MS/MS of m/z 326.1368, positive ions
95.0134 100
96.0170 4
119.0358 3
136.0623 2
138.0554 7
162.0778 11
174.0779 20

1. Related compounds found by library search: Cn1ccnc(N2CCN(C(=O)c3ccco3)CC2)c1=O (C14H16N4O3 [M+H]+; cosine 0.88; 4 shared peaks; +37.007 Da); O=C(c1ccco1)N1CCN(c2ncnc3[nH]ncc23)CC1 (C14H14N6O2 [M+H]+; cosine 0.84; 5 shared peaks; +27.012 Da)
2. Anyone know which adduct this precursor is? [M+H]+
3. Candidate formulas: C12H21F6NS (-1.1 ppm), C15H15N7O2 (+2.5 ppm), C12H21F2N3O3S (+7.2 ppm), C13H14F3N7 (+10.0 ppm); 49 CHNOPSFCl formulas within 10 ppm
4. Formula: C15H15N7O2
5. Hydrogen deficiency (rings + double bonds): 12
6. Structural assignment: N#CCCn1ncc2c(NCCNC(=O)c3ccco3)ncnc21
7. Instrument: Bruker timsTOF Pro 2
8. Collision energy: 60 eV
9. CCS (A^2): 178.4
